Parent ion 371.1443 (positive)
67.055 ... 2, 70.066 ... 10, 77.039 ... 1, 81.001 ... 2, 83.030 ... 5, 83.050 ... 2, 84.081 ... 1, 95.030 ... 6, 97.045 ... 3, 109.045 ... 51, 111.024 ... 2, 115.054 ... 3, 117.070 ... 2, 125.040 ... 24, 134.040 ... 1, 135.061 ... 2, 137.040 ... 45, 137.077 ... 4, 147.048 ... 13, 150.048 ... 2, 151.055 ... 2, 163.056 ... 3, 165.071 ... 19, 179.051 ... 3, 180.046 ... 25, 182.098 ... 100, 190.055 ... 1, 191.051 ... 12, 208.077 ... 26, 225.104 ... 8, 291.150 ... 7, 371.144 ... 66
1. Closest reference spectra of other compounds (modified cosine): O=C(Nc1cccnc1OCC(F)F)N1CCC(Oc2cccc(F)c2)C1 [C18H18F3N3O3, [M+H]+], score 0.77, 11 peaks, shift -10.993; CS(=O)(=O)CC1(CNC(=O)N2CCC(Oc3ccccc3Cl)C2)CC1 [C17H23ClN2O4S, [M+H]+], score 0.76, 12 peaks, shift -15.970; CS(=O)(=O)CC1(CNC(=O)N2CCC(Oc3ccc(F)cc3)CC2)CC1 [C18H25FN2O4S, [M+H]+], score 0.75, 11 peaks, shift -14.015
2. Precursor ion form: [M+H]+
3. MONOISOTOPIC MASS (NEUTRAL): 370.1363
4. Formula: C17H23FN2O4S
5. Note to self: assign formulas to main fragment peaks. 208.077 C11H11FNO2+; 182.098 C10H13FNO+; 180.046 C9H7FNO2+; 165.071 C10H10FO+; 147.048 C6H11O2S+; 137.040 C8H6FO+; 125.040 C7H6FO+; 109.045 C7H6F+
6. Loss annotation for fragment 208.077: C6H13NO2S
7. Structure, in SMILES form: CS(=O)(=O)CC1(CNC(=O)N2CCC(Oc3cccc(F)c3)C2)CC1
8. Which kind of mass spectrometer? Bruker timsTOF Pro 2
9. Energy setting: stepped 20/40/60 eV
10. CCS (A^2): 186.9
